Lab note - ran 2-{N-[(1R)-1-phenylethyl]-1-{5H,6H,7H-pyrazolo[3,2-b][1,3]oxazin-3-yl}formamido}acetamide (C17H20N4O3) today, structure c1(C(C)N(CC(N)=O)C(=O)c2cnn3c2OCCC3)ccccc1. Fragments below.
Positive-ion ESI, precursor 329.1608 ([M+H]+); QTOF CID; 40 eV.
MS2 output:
30-100%	105.0711 [C8H9+], 123.0199 [C5H3N2O2+], 151.0512 [C7H7N2O2+]
5-30%	77.0399 [C6H5+], 79.0547 [C6H7+], 105.0348
0-5%	103.0566 [C8H7+], 180.0794
